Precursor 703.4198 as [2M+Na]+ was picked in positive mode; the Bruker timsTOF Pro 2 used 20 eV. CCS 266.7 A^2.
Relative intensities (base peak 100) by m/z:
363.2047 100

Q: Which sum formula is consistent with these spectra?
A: C21H28N2O2
Q: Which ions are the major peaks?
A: 363.2047 C21H28N2NaO2+
